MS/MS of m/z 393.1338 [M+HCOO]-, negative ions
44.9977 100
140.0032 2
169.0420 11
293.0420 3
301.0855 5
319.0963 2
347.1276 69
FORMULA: C17H21ClN4O2
FRAGMENTS: 347.1276 C17H20ClN4O2-, 301.0855 C15H14ClN4O-, 169.0420 C9H10ClO-
SMILES: CCOc1c(Cl)cccc1CC(=O)NC1CCc2nnn(C)c2C1
INSTRUMENT: Orbitrap ID-X
COLLISION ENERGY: 15% (normalized)
